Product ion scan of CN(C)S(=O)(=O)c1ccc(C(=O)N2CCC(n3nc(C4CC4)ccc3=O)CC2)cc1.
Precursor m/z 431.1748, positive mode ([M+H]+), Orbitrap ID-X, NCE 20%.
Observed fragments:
**STRONG** 431.1744 [C21H27N4O4S+] 212.0377 [C9H10NO3S+] 295.1115 [C14H19N2O3S+]
**MEDIUM** 137.0708 [C7H9N2O+] 202.1338 [C12H16N3+] 348.1011 [C16H18N3O4S+]
